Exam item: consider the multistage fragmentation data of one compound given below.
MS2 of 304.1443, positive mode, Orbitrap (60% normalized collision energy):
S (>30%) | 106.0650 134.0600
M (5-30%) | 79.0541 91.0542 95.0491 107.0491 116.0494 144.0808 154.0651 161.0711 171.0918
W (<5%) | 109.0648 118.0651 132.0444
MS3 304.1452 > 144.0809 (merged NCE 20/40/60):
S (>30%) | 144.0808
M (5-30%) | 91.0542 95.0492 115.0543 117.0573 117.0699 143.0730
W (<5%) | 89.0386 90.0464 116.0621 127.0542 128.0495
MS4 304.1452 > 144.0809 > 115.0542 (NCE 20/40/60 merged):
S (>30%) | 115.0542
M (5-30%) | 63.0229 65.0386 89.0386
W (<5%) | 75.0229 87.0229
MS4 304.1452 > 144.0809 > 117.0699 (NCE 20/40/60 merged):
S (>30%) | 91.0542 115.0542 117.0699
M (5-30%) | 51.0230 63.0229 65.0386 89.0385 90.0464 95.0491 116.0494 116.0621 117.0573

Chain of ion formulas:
C19H18N3O+ -(C9H8N2O)-> C10H10N+ -(CH3N)-> C9H7+
C19H18N3O+ -(C9H8N2O)-> C10H10N+ -(CHN)-> C9H9+
So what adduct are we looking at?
[M+H]+
What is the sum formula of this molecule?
C19H17N3O
Chemical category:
Organoheterocyclic compounds > Indoles and derivatives > Pyridoindoles
Which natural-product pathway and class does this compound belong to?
Alkaloids; Anthranilic acid alkaloids
Canonical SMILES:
CN1c2ccccc2C(=O)N2CCc3c([nH]c4ccccc34)C21
Known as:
Evodiamine
